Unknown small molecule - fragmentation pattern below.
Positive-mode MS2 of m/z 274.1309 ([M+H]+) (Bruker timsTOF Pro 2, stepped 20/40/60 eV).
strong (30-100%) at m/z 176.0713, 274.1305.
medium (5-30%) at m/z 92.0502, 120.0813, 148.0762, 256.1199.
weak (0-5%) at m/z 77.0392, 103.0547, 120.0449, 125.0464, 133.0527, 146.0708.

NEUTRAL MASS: 273.1226
PRECURSOR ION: C13H16N5O2+
FRAGMENTS: 256.1199 C13H14N5O+; 176.0713 C10H10NO2+; 148.0762 C9H10NO+; 120.0813 C8H10N+; 92.0502 C6H6N+
NEUTRAL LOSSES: H2O (water) to 256.1199
DIAGNOSTIC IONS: 77.0392 = phenyl
FORMULA: C13H15N5O2
RDBE: 9
GROUPS: amide, benzene ring
SMILES: CCC(=O)Nc1cccc(C(=O)Nc2ncnn2C)c1
NAME: N-(1-methyl-1H-1,2,4-triazol-5-yl)-3-propanamidobenzamide
